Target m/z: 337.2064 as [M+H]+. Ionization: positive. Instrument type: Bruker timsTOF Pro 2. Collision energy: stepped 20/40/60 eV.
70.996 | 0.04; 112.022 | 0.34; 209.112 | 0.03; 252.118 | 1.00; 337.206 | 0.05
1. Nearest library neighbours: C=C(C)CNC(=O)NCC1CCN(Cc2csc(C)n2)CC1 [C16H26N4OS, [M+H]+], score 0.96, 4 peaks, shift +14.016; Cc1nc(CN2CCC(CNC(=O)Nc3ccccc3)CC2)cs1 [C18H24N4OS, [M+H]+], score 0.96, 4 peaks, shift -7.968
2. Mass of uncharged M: 336.1984
3. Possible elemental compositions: C14H29FN4O2S (-1.2 ppm), C17H28N4OS (+2.2 ppm), C22H25FN2 (-3.1 ppm), C9H24F4N8O (-5.3 ppm), C18H29N2O2P (+7.3 ppm); 24 CHNOPSFCl formulas within 10 ppm
4. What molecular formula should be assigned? C17H28N4OS
5. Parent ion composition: C17H29N4OS+
6. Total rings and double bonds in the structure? 6
7. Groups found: tertiary amine, urea, piperidine, thiazole, prenyl
8. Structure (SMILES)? CC(C)=CCNC(=O)NCC1CCN(Cc2csc(C)n2)CC1
